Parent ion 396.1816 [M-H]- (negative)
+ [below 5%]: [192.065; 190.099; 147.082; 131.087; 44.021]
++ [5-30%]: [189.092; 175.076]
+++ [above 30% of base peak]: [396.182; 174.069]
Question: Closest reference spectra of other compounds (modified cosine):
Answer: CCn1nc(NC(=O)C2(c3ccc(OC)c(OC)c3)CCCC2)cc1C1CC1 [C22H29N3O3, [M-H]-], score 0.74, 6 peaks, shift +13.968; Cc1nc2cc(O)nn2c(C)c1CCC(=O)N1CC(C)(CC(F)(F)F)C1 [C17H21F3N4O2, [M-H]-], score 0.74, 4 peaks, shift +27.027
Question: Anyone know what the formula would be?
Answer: C23H27NO5
Question: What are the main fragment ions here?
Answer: 189.092 C12H13O2-, 175.076 C11H11O2-, 174.069 C11H10O2-, 147.082 C10H11O-
Question: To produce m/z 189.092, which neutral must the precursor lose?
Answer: C11H13NO3
Question: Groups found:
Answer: ester, amide, methoxy, benzene ring
Question: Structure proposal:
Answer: c1(OC)cc(C2(C(=O)Nc3ccc(C(=O)OCC)cc3)CCCC2)ccc1OC
Question: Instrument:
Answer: Orbitrap ID-X, MSn scans merged into one pseudo-MS2
Question: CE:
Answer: merged NCE 20/40/45/60
